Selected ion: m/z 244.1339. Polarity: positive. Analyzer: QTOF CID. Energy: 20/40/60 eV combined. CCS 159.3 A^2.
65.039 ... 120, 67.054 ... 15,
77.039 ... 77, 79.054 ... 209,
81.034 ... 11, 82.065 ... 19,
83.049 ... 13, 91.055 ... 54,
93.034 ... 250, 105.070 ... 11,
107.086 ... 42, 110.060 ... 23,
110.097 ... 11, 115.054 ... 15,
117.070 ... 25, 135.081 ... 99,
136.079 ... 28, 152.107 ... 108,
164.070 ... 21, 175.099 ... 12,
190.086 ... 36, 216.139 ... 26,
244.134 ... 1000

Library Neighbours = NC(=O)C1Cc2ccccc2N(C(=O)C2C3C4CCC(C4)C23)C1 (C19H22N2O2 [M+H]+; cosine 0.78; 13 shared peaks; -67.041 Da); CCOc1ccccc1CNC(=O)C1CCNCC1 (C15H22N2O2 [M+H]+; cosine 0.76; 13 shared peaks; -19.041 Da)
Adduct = [M+H-H2O]+
Formula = C15H19NO3
Groups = carboxylic acid; amide
Smiles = C1CC2CC1C1C(C(=O)NC3CC4(C(=O)O)CC34)C21
Name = (1RS,3SR,4SR)-3-[(1R,2S,3R,4R,5S)-tricyclo[3.2.1.0,2,4]octane-3-amido]bicyclo[2.1.0]pentane-1-carboxylic acid
